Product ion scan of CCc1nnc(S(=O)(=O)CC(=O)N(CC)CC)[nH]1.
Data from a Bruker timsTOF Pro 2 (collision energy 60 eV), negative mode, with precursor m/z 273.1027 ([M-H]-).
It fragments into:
66.010 = 0.38, 77.028 = 0.03, 81.034 = 0.05, 92.050 = 0.06, 96.057 = 0.04, 105.033 = 0.71, 108.055 = 0.03, 109.028 = 0.06, 120.057 = 1.00, 124.052 = 0.05
CCS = 160.4
